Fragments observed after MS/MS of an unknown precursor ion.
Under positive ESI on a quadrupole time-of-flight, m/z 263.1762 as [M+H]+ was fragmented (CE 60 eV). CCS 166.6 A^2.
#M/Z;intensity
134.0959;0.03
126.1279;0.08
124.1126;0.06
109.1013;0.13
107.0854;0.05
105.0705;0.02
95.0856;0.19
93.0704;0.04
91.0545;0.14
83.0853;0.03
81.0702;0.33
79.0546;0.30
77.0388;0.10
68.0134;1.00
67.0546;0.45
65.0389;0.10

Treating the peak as [M+H]+ leaves a neutral of 263.1762 - 1.0073 = 262.1689 Da.
Within 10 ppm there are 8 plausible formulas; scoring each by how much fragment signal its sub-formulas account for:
C8H22N8S +0.4 ppm, 58%
C12H23FN2O3 -1.3 ppm, 42%
C15H22N2O2 +3.0 ppm, 100%
C10H23ClN6 +6.3 ppm, 42%
C8H19FN8O +8.9 ppm, 91%
Formula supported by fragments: C15H22N2O2, +3.0 ppm, RDBE 6.
Fragment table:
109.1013 C8H13+, loss of C7H10N2O2
95.0856 C7H11+, loss of C8H12N2O2
91.0545 C7H7+, loss of C8H16N2O2
81.0702 C6H9+, loss of C9H14N2O2
79.0546 C6H7+, loss of C9H16N2O2
68.0134 C3H2NO+, loss of C12H21NO
67.0546 C5H7+, loss of C10H16N2O2
Substructures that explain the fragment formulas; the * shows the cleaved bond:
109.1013 *CC1CCCCC1C*
81.0702 *C1CCCCC1*
79.0546 *C1CCCCC1*
68.0134 *c1cc(*)on1
Output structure CC(C)c1cc(C(=O)N2CC3CCCCC3C2)on1, formula C15H22N2O2.
